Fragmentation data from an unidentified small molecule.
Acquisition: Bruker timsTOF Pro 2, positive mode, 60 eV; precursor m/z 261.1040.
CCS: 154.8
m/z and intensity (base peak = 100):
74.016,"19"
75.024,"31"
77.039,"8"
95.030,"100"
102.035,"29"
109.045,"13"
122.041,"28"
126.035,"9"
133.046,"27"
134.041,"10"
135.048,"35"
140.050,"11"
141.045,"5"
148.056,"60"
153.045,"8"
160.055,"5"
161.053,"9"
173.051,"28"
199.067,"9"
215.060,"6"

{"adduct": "[M+H]+", "neutral_mass": "260.0961", "precursor_ion": "C14H14FN2O2+", "fragments": "173.051 C10H6FN2+; 109.045 C7H6F+; 95.030 C6H4F+", "neutral_losses": "C4H8O2 (C4H8O2) to 173.051", "diagnostic_ions": "109.045 = fluorobenzyl, 77.039 = phenyl", "formula": "C14H13FN2O2", "rdbe": "9", "groups": "carboxylic acid, benzene ring, pyrazole, aryl fluoride", "name": "1-(2-fluorophenyl)-4,5,6,7-tetrahydro-1H-indazole-3-carboxylic acid", "smiles": "c1cccc(-n2nc(C(=O)O)c3c2CCCC3)c1F"}
